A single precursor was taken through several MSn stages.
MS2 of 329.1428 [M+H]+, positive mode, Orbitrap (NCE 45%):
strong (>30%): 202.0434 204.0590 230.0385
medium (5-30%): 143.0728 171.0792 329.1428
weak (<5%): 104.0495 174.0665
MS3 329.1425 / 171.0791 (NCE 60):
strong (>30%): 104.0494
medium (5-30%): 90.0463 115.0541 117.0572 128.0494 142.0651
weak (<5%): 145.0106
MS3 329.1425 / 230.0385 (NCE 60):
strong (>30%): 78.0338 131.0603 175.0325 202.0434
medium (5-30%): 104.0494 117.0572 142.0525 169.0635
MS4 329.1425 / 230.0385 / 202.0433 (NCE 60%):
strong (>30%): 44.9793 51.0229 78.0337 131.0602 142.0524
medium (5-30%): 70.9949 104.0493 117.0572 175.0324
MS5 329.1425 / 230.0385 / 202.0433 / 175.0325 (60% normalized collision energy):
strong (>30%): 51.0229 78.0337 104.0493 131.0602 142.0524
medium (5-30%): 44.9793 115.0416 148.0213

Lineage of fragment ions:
C17H21N4OS+, minus C6H13N gives C11H8N3OS+, minus CO gives C10H8N3S+, minus CHN gives C9H7N2S+
FORMULA	C17H20N4OS
SMILES	O=C(CSc1ccc(-c2ccncc2)nn1)NC1CCCCC1
